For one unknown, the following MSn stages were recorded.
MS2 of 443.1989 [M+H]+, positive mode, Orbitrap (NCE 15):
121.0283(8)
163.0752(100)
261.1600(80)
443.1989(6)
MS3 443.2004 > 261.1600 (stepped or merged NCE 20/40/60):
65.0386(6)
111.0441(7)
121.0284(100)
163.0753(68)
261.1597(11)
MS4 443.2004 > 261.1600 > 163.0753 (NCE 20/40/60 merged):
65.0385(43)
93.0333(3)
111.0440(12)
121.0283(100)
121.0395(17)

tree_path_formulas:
C22H25F2N6O2+ -(C7H4F2N4)-> C15H21N2O2+ -(C5H10N2)-> C10H11O2+
formula	C22H24F2N6O2
smiles	C1CN(C(=O)c2ccc(OC(C)C)cc2)CCN1Cc1nnnn1-c1ccc(F)c(F)c1
